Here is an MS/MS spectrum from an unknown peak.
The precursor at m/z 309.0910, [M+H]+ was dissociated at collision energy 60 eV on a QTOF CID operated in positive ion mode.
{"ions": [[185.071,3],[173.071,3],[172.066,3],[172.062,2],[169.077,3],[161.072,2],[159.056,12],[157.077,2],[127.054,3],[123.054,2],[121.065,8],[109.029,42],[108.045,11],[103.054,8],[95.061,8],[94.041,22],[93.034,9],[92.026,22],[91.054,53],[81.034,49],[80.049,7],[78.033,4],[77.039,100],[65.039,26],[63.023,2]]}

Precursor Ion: C14H17N2O4S+
Diagnostic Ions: 77.039 = phenyl
Formula: C14H16N2O4S
Name: N-(4-cyclopropyl-1,2-oxazol-3-yl)-4-ethoxybenzene-1-sulfonamide
Smiles: CCOc1ccc(S(=O)(=O)Nc2nocc2C2CC2)cc1
